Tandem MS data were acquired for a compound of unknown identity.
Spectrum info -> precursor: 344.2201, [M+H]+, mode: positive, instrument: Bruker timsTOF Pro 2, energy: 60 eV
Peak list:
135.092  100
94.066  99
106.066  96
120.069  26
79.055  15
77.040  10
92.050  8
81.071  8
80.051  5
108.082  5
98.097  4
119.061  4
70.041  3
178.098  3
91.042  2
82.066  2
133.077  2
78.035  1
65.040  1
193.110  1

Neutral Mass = 343.2121
Fragments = 135.092 C8H11N2+; 120.069 C7H8N2+; 106.066 C7H8N+; 94.066 C6H8N+; 92.050 C6H6N+; 81.071 C6H9+; 79.055 C6H7+; 77.040 C6H5+
Formula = C17H25N7O
Groups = aniline nitrogen, urea, pyridine, piperidine
Smiles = CN(C)c1cccc(CNC(=O)N2CCC(Cn3cncn3)CC2)n1
